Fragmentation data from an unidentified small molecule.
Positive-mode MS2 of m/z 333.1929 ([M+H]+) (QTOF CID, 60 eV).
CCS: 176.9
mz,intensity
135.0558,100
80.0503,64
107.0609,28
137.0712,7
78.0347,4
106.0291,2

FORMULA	C17H24N4O3
GROUPS	amide; aniline nitrogen; pyridine; piperidine
SMILES	CNc1ccc(C(=O)N2CCC(C3CCC(C(N)=O)O3)CC2)cn1
